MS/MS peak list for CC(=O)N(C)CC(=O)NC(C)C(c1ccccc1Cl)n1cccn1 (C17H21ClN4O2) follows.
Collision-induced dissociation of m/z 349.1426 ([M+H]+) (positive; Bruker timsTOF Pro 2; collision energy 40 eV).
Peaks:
Peak  M/Z  rel_int  annotation
1  86.0608  94  C4H8NO+
2  114.0558  75  C5H8NO2+
3  132.0816  8  C9H10N+
4  151.0317  6  C9H8Cl+
5  168.0585  100  C9H11ClN+
